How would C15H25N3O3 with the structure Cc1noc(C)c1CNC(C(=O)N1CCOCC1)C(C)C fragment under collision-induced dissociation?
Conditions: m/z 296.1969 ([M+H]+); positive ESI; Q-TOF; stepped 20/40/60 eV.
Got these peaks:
68.051 75 C4H6N+
72.082 44 C4H10N+
88.077 66 C4H10NO+
100.077 57 C5H10NO+
110.061 999 C6H8NO+
181.134 123 C10H17N2O+
187.145 423 C9H19N2O2+
199.145 35 C10H19N2O2+
296.198 124 C15H26N3O3+
Collision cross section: 169.0
